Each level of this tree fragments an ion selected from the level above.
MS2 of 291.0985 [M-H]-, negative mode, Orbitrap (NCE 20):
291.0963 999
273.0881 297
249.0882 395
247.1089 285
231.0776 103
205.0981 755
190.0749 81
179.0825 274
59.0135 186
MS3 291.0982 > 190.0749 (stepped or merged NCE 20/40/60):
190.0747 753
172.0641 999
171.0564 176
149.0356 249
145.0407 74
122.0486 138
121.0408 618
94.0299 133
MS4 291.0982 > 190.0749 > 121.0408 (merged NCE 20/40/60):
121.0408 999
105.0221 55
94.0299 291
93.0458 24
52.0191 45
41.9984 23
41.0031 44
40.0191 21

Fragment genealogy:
C14H15N2O5- -(C4H5O3)-> C10H10N2O2-
1. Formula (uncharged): C14H16N2O5
2. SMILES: COc1ccc(NC(C)=O)c(NC(=O)C2CC2C(=O)O)c1
